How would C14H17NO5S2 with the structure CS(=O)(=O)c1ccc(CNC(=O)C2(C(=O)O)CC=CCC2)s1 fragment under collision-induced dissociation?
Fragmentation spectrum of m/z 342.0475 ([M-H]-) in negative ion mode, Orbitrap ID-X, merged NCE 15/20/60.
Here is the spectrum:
[63.9620,15] / [78.9854,19] / [110.0066,3] / [164.0169,39] / [218.0636,100] / [298.0572,4]
